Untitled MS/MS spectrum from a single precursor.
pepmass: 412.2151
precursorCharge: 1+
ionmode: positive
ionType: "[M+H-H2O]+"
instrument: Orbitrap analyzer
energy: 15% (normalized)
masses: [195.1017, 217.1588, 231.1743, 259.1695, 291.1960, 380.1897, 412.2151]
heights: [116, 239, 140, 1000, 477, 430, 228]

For [M+H-H2O]+ the neutral molecule weighs 412.2151 + 17.0033 = 429.2184.
formula_candidates=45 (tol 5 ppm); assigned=C21H35NO6S; error=-0.3 ppm; rdbe=5
Top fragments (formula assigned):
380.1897 C20H30NO4S+, loss of methanol (CH4O)
291.1960 C18H27O3+, loss of C3H7NO2S
259.1695 C17H23O2+, loss of C4H11NO3S
231.1743 C16H23O+, loss of C5H11NO4S
Interpreted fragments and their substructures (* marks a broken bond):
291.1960 *C1CC(=O)OC(C)C(C)CCC=C(C)C(OC)C=CC1(*)C
What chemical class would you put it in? Phenylpropanoids and polyketides / Macrolides and analogues
Our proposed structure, COC1C=CC(C)(O)C(SCC(N)C(=O)O)CC(=O)OC(C)C(C)CCC=C1C, matches the formula C21H35NO6S.
Alternative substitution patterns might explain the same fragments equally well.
